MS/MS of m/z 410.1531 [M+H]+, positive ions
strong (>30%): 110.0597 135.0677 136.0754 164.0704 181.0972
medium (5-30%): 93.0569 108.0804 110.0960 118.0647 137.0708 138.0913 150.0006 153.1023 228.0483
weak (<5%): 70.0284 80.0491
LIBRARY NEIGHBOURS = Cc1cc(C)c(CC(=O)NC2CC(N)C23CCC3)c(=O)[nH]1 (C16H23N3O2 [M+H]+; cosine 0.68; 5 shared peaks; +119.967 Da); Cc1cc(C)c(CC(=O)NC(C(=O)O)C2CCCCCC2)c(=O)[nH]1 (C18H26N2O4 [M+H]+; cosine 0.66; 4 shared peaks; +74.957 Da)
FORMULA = C22H23N3O3S
GROUPS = amide; imide; tertiary amine; benzene ring; piperidine
SMILES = NC(=O)C1CCN(C2CC(=O)N(c3ccccc3Sc3ccccc3)C2=O)CC1
NAME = 1-{2,5-dioxo-1-[2-(phenylsulfanyl)phenyl]pyrrolidin-3-yl}piperidine-4-carboxamide
INSTRUMENT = Orbitrap ID-X
COLLISION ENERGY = 60% (normalized)
